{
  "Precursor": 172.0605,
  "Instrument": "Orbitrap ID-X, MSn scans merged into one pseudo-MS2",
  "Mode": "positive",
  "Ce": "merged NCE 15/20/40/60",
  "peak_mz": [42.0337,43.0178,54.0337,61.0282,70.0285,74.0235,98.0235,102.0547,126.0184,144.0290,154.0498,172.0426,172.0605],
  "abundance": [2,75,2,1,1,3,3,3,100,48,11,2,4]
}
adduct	[M+H]+
formula	C7H9NO4
precursor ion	C7H10NO4+
fragments	154.0498 C7H8NO3+, 144.0290 C5H6NO4+, 126.0184 C5H4NO3+, 43.0178 C2H3O+
neutral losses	H2O (water) to 154.0498, C2H4 (ethylene) to 144.0290, C2H6O (ethanol) to 126.0184
smiles	CCOc1oc(C)nc1C(=O)O
